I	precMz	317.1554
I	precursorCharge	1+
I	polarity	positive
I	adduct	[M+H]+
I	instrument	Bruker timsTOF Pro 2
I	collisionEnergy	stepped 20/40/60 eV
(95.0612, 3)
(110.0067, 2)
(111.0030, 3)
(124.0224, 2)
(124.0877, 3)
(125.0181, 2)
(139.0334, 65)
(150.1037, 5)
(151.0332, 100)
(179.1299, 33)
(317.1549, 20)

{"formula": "C15H20N6S", "smiles": "CCc1nc2n(n1)CC(NCc1c(C)nc3sccn13)CC2"}
